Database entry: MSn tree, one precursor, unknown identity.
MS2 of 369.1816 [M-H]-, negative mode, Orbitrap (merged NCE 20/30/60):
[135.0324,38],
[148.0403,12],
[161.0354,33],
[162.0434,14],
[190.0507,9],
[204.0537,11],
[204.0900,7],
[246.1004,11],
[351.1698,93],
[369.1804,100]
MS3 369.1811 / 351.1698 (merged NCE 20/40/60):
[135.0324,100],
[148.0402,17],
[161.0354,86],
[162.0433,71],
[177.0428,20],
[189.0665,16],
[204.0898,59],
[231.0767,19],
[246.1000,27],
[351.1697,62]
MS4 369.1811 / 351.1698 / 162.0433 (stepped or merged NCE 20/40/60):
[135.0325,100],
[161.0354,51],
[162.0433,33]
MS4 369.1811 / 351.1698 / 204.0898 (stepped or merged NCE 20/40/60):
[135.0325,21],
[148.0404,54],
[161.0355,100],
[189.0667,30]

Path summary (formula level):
C21H25N2O4-, minus H2O gives C21H23N2O3-, minus C13H17O gives C8H6N2O2-
C21H25N2O4-, minus H2O gives C21H23N2O3-, minus C10H11O gives C11H12N2O2-
Candidate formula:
C21H26N2O4
What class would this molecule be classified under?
Benzoxazinones
Putative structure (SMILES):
Cc1ccccc1CC(C)(C)NCC(O)c1ccc(O)c2c1OCC(=O)N2
